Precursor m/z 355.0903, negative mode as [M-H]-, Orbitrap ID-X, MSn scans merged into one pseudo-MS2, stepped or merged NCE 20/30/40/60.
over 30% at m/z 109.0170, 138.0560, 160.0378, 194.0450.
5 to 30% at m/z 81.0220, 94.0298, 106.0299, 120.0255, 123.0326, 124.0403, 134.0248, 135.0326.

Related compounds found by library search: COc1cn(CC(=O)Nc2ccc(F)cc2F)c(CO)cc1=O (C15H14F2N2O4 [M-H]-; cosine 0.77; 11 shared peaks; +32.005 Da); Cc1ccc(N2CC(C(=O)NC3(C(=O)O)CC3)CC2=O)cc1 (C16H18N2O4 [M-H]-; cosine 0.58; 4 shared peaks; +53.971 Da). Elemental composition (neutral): C16H15F3N2O4. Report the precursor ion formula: C16H14F3N2O4-. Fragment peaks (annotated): 194.0450 C9H8NO4-, 160.0378 C7H5F3N-, 138.0560 C7H8NO2-, 124.0403 C6H6NO2-, 109.0170 C5H3NO2-. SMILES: COc1cn(CC(=O)Nc2cccc(C(F)(F)F)c2)c(CO)cc1=O.
